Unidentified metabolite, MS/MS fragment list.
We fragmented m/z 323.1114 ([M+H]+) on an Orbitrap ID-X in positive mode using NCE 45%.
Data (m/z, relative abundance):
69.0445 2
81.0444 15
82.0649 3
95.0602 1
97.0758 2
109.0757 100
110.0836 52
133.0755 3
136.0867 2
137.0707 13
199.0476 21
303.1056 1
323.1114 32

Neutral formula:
C15H13F3N4O
Predicted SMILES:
CCc1nccn1Cc1nc(-c2cccc(C(F)(F)F)c2)no1
Compound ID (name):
5-[(2-ethyl-1H-imidazol-1-yl)methyl]-3-[3-(trifluoromethyl)phenyl]-1,2,4-oxadiazole
